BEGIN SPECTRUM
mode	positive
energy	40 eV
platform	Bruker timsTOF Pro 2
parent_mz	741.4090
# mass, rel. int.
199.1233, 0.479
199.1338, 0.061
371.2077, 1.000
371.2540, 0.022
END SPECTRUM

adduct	[2M+H]+
neutral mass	370.2005
formula	C20H26N4O3
fragments	371.2077 C20H27N4O3+, 199.1233 C13H15N2+
rdbe	10
smiles	c1cc(-n2nc(C)cc2C)ccc1C(C)NC(=O)C1CC(O)CN1C(C)=O
